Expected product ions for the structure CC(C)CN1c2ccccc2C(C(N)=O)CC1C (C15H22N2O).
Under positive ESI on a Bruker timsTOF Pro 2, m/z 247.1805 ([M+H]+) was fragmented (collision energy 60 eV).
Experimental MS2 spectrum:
+++ (above 30% of base peak): [130.066 [C9H8N+] 131.073 [C9H9N+] 117.058 [C8H7N+] 146.097 [C10H12N+] 118.065 [C8H8N+]]
++ (5-30%): [77.039 [C6H5+] 91.055 [C7H7+] 106.065 [C7H8N+] 144.081 [C10H10N+] 79.054 [C6H7+] 103.054 [C8H7+] 105.070 [C8H9+] 128.063 [C10H8+] 129.069 [C10H9+] 104.050 [C7H6N+] 90.047 [C7H6+]]
+ (below 5%): [127.054 [C10H7+] 143.073 [C10H9N+] 128.050 [C9H6N+] 132.045 [C8H6NO+]]
